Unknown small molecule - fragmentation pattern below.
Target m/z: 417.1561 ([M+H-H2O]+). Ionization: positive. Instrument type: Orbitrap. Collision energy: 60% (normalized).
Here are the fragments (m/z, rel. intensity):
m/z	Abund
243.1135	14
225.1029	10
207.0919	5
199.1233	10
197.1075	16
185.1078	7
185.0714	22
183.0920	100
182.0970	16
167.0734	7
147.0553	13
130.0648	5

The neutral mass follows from [M+H-H2O]+ as 417.1561 + 17.0033 = 434.1594 Da.
The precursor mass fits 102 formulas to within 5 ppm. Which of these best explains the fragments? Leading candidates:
C16H22N10O3S -0.7 ppm, 100%
C23H22N4O5 +0.8 ppm, 100%
C13H20F2N10O5 +1.8 ppm, 100%
Parsimony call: C23H22N4O5 (+0.8 ppm, RDBE 15) beats C16H22N10O3S, which covers the fragments equally but needs more heteroatom kinds.
How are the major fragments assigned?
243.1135 C14H15N2O2+, loss of C9H6N2O2
225.1029 C14H13N2O+, loss of C9H8N2O3
199.1233 C13H15N2+, loss of C10H6N2O4
197.1075 C13H13N2+, loss of C10H8N2O4
185.0714 C11H9N2O+, loss of C12H12N2O3
183.0920 C12H11N2+, loss of C11H10N2O4
182.0970 C13H12N+, loss of C10H9N3O4
167.0734 C12H9N+, loss of C11H12N3O4
147.0553 C8H7N2O+, loss of C15H14N2O3
Product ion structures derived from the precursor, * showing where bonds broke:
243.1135 *C(*)CC1(O)c2ccccc2N2C(=O)C(C)(C)NC21
185.0714 *c1ccccc1N1C(=O)C(C)(C)NC1*
147.0553 *n1cnc2ccccc2c1=O
Assigned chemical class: Benzodiazines
Answer: Tryptoquivaline Q; C23H22N4O5; CC1(C)NC2N(C1=O)c1ccccc1C2(O)CC(C(=O)O)n1cnc2ccccc2c1=O
